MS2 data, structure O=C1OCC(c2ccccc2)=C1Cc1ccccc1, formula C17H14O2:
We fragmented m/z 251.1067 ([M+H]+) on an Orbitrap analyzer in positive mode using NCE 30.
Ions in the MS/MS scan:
mz:
91.054,115.054,117.070,143.049,145.065,173.060,205.101,215.086
RA:
73,31,54,36,30,100,77,29
